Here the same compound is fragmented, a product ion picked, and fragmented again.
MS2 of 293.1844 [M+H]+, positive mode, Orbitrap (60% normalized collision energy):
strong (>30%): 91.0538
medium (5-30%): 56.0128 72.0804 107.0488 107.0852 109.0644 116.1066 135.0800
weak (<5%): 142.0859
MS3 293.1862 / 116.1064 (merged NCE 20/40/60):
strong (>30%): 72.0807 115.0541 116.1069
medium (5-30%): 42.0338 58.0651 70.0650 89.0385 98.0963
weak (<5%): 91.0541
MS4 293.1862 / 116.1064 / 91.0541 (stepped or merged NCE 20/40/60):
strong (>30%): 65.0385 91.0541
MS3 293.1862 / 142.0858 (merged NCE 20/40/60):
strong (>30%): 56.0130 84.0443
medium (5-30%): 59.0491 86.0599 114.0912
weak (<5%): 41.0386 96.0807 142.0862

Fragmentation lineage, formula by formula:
C16H25N2O3+, minus C10H11NO2 gives C6H14NO+
C16H25N2O3+, minus C9H13NO gives C7H12NO2+
formula: C16H24N2O3
smiles: CCOc1ccccc1CNC(=O)N1CCCOC(C)C1
